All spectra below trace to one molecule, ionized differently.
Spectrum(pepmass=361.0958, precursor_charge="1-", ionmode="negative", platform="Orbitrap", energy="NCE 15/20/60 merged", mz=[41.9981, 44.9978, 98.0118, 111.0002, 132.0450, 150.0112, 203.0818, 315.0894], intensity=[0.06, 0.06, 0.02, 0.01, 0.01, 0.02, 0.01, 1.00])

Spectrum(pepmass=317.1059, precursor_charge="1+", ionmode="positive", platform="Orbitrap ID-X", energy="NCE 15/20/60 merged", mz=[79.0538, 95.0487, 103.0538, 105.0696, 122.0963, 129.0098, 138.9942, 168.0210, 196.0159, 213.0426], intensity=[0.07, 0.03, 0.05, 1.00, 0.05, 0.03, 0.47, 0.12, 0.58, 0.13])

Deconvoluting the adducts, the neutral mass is 316.0976 from 361.0958 as [M+HCOO]-; 316.0986 from 317.1059 as [M+H]+.
{"formula": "C17H17ClN2O2", "fragments": "from the [M+HCOO]- precursor, 315.0894 C17H16ClN2O2-; 41.9981 CNO-", "smiles": "CC(NC(=O)CNC(=O)c1cccc(Cl)c1)c1ccccc1"}
